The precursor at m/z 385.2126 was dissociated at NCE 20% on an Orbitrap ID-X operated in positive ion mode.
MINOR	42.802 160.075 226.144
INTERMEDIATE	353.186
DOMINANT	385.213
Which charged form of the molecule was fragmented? [M+H]+. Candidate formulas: C22H28N2O4 (+1.1 ppm), C25H27F3 (-3.0 ppm), C23H29FN2S (+4.6 ppm); 31 CHNOPSFCl formulas within 5 ppm. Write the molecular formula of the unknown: C22H28N2O4. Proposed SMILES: C1(CC)CN2CCC3(C(=O)Nc4ccccc43)C2CC1C(=COC)C(=O)OC.
